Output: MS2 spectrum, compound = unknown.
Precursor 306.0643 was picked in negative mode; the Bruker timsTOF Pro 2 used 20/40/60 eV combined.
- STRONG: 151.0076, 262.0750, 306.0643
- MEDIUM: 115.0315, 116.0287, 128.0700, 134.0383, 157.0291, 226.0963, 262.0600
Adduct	[M-H]-
Formula	C14H14ClN3O3
Groups	carboxylic acid; amide; pyridine; piperidine; pyrazole; aryl chloride
Smiles	O=C(O)C1CCCN(C(=O)c2cnn3cccc(Cl)c23)C1
Name	1-{4-chloropyrazolo[1,5-a]pyridine-3-carbonyl}piperidine-3-carboxylic acid
